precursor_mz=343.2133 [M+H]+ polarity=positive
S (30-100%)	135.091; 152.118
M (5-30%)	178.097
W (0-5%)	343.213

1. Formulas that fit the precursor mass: C19H26N4O2 (+1.3 ppm), C16H27FN4O3 (-2.0 ppm), C9H24F2N10O2 (+2.5 ppm), C16H30ClF3N2 (+3.1 ppm), C9H27FN10OS (-4.0 ppm); 16 CHNOPSFCl formulas within 5 ppm
2. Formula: C19H26N4O2
3. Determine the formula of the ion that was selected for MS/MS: C19H27N4O2+
4. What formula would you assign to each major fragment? 178.097 C9H12N3O+; 152.118 C8H14N3+; 135.091 C8H11N2+
5. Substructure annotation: urea, benzene ring, pyrazole
6. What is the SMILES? CCCCOc1ccc(NC(=O)NCc2cc(C3CC3)n(C)n2)cc1
7. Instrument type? Orbitrap ID-X
8. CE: NCE 20%
